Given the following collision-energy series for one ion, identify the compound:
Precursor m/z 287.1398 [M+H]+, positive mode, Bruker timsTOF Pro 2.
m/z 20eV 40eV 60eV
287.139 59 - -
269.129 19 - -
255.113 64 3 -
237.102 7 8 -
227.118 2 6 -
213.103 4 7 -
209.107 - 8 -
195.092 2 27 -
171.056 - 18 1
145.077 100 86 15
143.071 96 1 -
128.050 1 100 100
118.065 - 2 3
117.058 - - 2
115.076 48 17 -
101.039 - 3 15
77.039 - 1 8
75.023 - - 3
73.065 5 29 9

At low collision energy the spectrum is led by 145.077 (C9H9N2+); at high energy, 128.050 (C9H6N+) takes over.
fragments	269.129 C16H17N2O2+, 255.113 C15H15N2O2+, 195.092 C13H11N2+, 171.056 C10H7N2O+, 145.077 C9H9N2+, 143.071 C7H11O3+, 128.050 C9H6N+, 115.076 C6H11O2+
formula	C16H18N2O3
smiles	COC(=O)CC(C)CC(=O)Nc1cc2ccccc2cn1
